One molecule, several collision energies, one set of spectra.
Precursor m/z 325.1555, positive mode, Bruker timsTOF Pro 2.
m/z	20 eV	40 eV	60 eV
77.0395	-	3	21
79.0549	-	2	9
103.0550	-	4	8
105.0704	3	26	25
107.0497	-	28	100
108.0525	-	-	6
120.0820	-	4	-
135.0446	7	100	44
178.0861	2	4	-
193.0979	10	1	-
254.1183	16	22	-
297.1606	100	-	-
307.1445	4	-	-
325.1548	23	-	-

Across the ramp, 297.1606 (C18H21N2O2+) is the base peak at the low end and 107.0497 (C7H7O+) at the high end.
adduct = [M+H]+
fragments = 297.1606 C18H21N2O2+; 254.1183 C16H16NO2+; 193.0979 C10H13N2O2+; 135.0446 C8H7O2+; 107.0497 C7H7O+; 105.0704 C8H9+; 77.0395 C6H5+
formula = C19H20N2O3
smiles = Cc1ccccc1C1C(=O)NCCN1Cc1ccc(C(=O)O)cc1
